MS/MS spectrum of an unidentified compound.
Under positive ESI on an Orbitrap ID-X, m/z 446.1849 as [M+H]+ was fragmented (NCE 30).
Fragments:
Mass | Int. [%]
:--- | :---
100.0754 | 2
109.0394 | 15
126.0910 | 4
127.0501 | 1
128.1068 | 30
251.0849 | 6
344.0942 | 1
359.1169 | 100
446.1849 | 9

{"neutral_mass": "445.1784", "precursor_ion": "C21H28N5O4S+", "fragments": "359.1169 C17H19N4O3S+; 128.1068 C7H14NO+; 109.0394 C5H5N2O+", "neutral_losses": "C4H9NO (morpholine) to 359.1169", "formula": "C21H27N5O4S", "rdbe": "11", "groups": "amide, methoxy, tertiary amine, benzene ring, morpholine, pyrazole, thiazole", "smiles": "c12sc(N(CCCN3CCOCC3)C(=O)c3ccn(C)n3)nc1c(OC)ccc2OC"}
